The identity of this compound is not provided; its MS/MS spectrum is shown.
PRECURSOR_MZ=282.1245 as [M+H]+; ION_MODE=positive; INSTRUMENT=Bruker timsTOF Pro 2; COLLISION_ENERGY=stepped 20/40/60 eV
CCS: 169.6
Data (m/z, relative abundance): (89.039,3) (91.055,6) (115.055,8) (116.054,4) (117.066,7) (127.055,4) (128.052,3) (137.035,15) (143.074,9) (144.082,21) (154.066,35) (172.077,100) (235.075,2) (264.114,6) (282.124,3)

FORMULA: C16H15N3O2
SMILES: CCn1c(C(=O)Nc2cnccc2O)cc2ccccc21
NAME: 1-ethyl-N-(4-hydroxypyridin-3-yl)-1H-indole-2-carboxamide
